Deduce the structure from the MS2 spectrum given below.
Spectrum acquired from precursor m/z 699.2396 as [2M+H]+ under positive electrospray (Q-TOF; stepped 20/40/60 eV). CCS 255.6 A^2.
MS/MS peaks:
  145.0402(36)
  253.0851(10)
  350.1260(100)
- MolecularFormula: C18H15N5O3
- SMILES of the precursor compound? Cc1nnc(COc2ccc(NC(=O)c3ccc4[nH]cnc4c3)cc2)o1
